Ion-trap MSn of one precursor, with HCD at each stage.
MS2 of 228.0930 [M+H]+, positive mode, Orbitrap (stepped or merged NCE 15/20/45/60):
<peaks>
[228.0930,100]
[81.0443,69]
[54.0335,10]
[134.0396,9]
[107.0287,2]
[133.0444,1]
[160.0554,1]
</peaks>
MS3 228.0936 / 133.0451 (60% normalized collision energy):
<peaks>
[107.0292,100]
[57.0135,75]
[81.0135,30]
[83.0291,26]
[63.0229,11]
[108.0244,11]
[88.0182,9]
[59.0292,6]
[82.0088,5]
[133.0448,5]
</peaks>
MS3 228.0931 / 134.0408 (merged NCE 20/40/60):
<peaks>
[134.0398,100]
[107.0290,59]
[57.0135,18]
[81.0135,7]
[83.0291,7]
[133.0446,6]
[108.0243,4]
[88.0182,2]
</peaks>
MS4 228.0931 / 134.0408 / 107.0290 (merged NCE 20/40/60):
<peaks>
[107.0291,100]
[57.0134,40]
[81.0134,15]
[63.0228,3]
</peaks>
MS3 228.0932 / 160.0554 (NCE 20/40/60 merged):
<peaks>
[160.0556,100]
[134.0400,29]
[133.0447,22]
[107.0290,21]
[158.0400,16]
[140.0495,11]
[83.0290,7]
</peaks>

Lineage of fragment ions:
C13H11FN3+, minus C4H5N3 gives C9H6F+
C13H11FN3+, minus C5H6N2 gives C8H5FN+, minus CHN gives C7H4F+
C13H11FN3+, minus C3H4N2 gives C10H7FN+
{"formula": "C13H10FN3", "smiles": "N#Cc1ccc(C2CCc3cncn32)c(F)c1", "name": "osilodrostat"}
